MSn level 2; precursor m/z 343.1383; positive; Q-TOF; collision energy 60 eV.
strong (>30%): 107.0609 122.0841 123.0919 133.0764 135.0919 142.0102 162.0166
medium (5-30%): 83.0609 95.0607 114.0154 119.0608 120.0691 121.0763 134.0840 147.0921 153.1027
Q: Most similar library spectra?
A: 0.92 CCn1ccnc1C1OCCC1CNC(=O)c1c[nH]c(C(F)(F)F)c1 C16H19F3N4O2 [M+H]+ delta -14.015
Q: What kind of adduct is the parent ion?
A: [M+H]+
Q: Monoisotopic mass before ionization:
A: 342.1304
Q: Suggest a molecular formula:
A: C15H17F3N4O2
Q: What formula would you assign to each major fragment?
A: 162.0166 C6H3F3NO+, 142.0102 C6H2F2NO+, 135.0919 C8H11N2+, 122.0841 C7H10N2+, 107.0609 C6H7N2+
Q: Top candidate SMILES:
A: Cn1ccnc1C1OCCC1CNC(=O)c1c[nH]c(C(F)(F)F)c1
Q: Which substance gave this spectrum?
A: N-{[(2R,3S)-2-(1-methyl-1H-imidazol-2-yl)oxolan-3-yl]methyl}-5-(trifluoromethyl)-1H-pyrrole-3-carboxamide
